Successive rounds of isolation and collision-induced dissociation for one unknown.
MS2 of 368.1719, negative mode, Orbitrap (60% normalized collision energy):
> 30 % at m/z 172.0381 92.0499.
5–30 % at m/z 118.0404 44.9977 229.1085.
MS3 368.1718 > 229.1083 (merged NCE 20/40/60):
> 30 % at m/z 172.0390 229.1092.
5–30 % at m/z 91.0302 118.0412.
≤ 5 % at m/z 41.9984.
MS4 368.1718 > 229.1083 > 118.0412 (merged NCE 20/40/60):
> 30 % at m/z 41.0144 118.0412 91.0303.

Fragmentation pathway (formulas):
C19H22N5O3- -(C7H9NO2)-> C12H13N4O- -(C6H9NO)-> C6H4N3-
{"adduct": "[M+HCOO]-", "formula": "C18H21N5O", "smiles": "c1cccc(NC(=O)NC(CC(C)C)c2nnc3ccccn23)c1"}
